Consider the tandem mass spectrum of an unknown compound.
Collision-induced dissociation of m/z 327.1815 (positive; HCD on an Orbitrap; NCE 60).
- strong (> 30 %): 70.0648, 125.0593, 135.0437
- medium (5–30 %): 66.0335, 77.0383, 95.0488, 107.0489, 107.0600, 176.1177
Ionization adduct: [M+H]+
Which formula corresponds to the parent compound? C18H22N4O2
Proposed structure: COc1cccc(C(=O)NCc2nc(C)cc(N3CCCC3)n2)c1
